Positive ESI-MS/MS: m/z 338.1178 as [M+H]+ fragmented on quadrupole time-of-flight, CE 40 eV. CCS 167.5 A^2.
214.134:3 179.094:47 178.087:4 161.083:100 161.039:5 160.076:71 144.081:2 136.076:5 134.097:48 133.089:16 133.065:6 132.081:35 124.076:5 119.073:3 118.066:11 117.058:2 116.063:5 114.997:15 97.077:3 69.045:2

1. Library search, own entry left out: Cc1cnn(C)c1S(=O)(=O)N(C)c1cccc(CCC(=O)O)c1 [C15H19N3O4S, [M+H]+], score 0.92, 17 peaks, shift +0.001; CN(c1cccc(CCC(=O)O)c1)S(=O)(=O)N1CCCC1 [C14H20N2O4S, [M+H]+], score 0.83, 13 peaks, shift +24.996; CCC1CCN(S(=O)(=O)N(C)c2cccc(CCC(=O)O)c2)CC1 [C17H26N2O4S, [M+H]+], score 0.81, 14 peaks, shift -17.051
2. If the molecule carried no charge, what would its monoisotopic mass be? 337.1096
3. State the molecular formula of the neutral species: C15H19N3O4S
4. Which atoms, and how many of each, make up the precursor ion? C15H20N3O4S+
5. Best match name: 3-[3-(N-methyl-1-ethyl-1H-pyrazole-5-sulfonamido)phenyl]propanoic acid
6. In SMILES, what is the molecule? CCn1nccc1S(=O)(=O)N(C)c1cccc(CCC(=O)O)c1
